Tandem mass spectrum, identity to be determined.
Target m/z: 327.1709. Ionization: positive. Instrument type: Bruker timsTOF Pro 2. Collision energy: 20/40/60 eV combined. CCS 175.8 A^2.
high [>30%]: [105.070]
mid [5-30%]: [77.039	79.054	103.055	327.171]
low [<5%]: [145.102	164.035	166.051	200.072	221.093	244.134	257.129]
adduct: [M+H]+
neutral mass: 326.1630
precursor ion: C19H23N2O3+
fragments: 105.070 C8H9+, 79.054 C6H7+, 77.039 C6H5+
diagnostic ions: 77.039 = phenyl
formula: C19H22N2O3
rdbe: 10
groups: amide; benzene ring
smiles: Cc1cccc(CN(C(=O)c2ncoc2C2CCCO2)C2CC2)c1
name: N-cyclopropyl-N-[(3-methylphenyl)methyl]-5-(oxolan-2-yl)-1,3-oxazole-4-carboxamide
